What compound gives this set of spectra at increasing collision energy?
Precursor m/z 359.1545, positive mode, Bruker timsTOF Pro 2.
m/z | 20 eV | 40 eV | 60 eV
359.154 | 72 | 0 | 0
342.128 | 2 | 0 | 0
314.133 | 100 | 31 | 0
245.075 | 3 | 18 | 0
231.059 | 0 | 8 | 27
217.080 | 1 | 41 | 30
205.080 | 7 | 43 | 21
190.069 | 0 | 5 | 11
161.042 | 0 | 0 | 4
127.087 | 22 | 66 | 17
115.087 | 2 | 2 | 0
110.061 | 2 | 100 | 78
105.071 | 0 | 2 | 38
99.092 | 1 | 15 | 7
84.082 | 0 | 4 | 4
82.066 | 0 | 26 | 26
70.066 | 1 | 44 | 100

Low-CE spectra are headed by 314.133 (C17H20N3OS+); high-CE spectra are headed by 70.066 (C4H8N+).
By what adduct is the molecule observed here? [M+H]+
Peak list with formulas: 314.133 C17H20N3OS+, 245.075 C13H13N2OS+, 231.059 C12H11N2OS+, 217.080 C12H13N2S+, 205.080 C11H13N2S+, 190.069 C11H12NS+, 127.087 C6H11N2O+, 110.061 C6H8NO+
Top-ranked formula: C18H22N4O2S
Tentative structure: Cc1cccc(Cc2cnc(NC(=O)CN3CCCC3C(N)=O)s2)c1
